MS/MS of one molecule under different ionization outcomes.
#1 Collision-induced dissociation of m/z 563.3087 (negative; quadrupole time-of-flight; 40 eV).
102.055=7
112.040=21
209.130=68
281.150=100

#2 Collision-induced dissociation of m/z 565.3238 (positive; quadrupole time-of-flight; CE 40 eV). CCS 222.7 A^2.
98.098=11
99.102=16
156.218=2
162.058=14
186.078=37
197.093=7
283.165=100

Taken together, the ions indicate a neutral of 282.1580 from 563.3087 as [2M-H]-, 282.1583 from 565.3238 as [2M+H]+.
Neutral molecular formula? C14H22N2O4. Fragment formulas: from the [2M+H]+ precursor, 283.165 C14H23N2O4+; 197.093 C9H13N2O3+; 186.078 C8H12NO4+; 99.102 C6H13N+; 98.098 C6H12N+. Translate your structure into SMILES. CN(CCC(=O)O)C(=O)C1CC(=O)N(C2CCCC2)C1. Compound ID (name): 3-[1-(1-cyclopentyl-5-oxopyrrolidin-3-yl)-N-methylformamido]propanoic acid.
